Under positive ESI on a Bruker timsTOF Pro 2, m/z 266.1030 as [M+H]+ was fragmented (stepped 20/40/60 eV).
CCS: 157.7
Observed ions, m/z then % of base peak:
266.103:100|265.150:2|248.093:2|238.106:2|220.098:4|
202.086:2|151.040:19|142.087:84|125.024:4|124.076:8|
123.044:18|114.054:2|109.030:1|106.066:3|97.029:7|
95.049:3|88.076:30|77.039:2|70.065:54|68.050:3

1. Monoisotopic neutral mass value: 265.0950
2. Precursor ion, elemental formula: C13H16NO5+
3. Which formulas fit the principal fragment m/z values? 151.040 C8H7O3+, 142.087 C7H12NO2+, 125.024 C6H5O3+, 124.076 C7H10NO+, 123.044 C7H7O2+, 97.029 C5H5O2+, 88.076 C4H10NO+, 70.065 C4H8N+
4. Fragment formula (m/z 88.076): C4H10NO+
5. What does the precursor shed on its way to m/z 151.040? C5H9NO2
6. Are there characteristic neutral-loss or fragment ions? 70.065 = pyrrolinium (proline/pyrrolidine immonium)
7. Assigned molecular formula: C13H15NO5
8. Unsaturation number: 7
9. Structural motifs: amide, phenol, alcohol, benzene ring, pyrrolidine
10. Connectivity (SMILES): N1(C(=O)C2COc3ccc(O)cc3O2)CCC(O)C1
